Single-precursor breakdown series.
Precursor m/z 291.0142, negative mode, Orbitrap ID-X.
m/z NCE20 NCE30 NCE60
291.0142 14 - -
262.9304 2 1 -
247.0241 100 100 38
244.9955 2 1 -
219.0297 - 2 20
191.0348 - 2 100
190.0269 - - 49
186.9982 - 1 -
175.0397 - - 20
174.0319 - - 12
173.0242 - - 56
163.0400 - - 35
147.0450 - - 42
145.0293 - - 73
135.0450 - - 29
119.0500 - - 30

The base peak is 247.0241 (C12H7O6-) when the collision energy is low and 191.0348 (C10H7O4-) when it is high.
Q: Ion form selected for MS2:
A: [M-H]-
Q: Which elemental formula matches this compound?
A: C13H8O8
Q: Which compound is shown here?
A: (1S)-7,8,9-trihydroxy-3,5-dioxo-1,2-dihydrocyclopenta[c]isochromene-1-carboxylic acid
Q: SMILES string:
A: Oc1c(O)c(O)cc2c(=O)oc3c(c12)C(C(=O)O)CC3=O
Q: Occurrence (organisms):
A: Punica granatum, Phyllanthus niruri, Phyllanthus virgatus, Phyllanthus urinaria and 3 more
